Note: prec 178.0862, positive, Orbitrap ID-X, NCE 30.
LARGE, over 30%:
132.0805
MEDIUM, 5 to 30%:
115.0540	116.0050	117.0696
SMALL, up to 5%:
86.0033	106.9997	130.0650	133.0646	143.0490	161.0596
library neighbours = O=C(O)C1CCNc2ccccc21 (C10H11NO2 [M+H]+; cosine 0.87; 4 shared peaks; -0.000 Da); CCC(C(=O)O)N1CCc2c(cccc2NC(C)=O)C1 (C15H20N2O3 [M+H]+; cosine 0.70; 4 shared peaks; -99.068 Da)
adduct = [M+H]+
neutral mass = 177.0790
candidate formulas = C10H11NO2 (-0.3 ppm), C5H12ClN5 (+4.5 ppm)
formula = C10H11NO2
fragments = 133.0646 C9H9O+; 132.0805 C9H10N+; 117.0696 C9H9+; 115.0540 C9H7+
smiles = NC1(C(=O)O)Cc2ccccc2C1
